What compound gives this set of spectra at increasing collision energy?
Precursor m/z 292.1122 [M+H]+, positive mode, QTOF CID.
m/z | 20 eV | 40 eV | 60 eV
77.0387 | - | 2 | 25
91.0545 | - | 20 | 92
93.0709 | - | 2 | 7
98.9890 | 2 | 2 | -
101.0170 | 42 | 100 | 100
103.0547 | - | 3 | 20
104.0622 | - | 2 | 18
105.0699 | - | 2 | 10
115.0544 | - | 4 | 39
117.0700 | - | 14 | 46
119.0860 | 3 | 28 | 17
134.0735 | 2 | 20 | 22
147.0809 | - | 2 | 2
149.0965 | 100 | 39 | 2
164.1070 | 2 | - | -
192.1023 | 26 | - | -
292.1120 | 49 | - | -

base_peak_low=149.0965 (C10H13O+); base_peak_high=101.0170 (C3H5N2S+)
1. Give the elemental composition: C14H17N3O2S
2. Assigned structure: COc1ccc(C)cc1CCNC(=O)c1snnc1C
